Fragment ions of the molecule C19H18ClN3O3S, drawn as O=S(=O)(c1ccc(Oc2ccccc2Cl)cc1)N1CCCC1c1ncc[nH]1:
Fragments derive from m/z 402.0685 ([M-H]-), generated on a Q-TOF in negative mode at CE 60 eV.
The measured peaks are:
+++ [30-100%]: 107.062 [C6H7N2-],282.000 [C12H9ClNO3S-]
++ [5-30%]: 77.966 [NO2S-],79.981 [H2NO2S-],106.054 [C6H6N2-],126.995 [C6H4ClO-],203.027
+ [0-5%]: 78.974 [HNO2S-],106.062,108.023,202.019
